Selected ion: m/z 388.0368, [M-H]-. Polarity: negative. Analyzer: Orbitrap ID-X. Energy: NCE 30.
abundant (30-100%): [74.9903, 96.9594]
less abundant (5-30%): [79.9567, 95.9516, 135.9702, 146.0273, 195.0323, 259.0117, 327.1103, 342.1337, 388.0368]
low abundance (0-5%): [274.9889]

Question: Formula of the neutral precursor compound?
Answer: C11H19NO10S2
Question: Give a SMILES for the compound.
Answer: C=CC(O)CC(=NOS(=O)(=O)O)SC1OC(CO)C(O)C(O)C1O
Question: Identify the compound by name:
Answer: Progoitrin
Question: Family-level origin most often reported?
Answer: Brassicaceae
